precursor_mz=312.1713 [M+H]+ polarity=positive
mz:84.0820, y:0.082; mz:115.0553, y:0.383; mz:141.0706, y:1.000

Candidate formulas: C11H21N9S (-0.1 ppm), C15H22FN3O3 (-1.6 ppm), C18H21N3O2 (+2.1 ppm), C13H27FNO4P (-6.9 ppm), C12H26ClN3O4 (+9.1 ppm); 26 CHNOPSFCl formulas within 10 ppm
Based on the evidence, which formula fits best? C18H21N3O2
Key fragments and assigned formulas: 141.0706 C11H9+; 84.0820 C5H10N+
Structure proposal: NC(=O)NC1CCN(C(=O)Cc2cccc3ccccc23)CC1
Instrument: Bruker timsTOF Pro 2
Which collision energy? 60 eV
CCS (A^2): 173.5
